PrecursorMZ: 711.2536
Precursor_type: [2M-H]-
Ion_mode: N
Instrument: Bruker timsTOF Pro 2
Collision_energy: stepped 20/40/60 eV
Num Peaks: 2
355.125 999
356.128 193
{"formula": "C18H20N4O2S", "rdbe": "11"}
